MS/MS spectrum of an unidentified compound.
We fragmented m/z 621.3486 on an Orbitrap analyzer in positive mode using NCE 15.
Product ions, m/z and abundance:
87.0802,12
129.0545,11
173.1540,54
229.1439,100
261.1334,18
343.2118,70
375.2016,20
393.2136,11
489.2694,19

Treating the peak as [M+H-H2O]+ leaves a neutral of 621.3486 + 17.0033 = 638.3519 Da.
The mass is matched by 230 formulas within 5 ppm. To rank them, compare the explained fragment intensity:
C31H49F2N6O4P -0.3 ppm, 100%
C25H51N8O9P +0.4 ppm, 100%
C30H45F3N8O4 +0.5 ppm, 100%
C31H58O9S2 -0.5 ppm, 100%
C30H54O14 +0.8 ppm, 100%
Candidate C30H54O14 preferred (+0.8 ppm, RDBE 4); candidates such as C31H58O9S2 achieve the same coverage only with more heteroatom kinds.
Formulas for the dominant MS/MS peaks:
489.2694 C24H41O10+, loss of C6H12O3
375.2016 C18H31O8+, loss of C12H22O5
343.2118 C18H31O6+, loss of C12H22O7
229.1439 C12H21O4+, loss of C18H32O9
173.1540 C10H21O2+, loss of C20H32O11
Each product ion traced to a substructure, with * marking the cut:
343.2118 *C(=O)C(OC(=O)C(OC(=O)C(O)C(C)CC)C(C)CC)C(C)CC
229.1439 *C(=O)C(OC(=O)C(O)C(C)CC)C(C)CC
Final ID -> OCC(O)C(O)C(O)C(O)COC(=O)C(OC(=O)C(OC(=O)C(OC(=O)C(O)C(C)CC)C(C)CC)C(C)CC)C(C)CC | C30H54O14
Compound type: Peptidomimetics / Depsipeptides
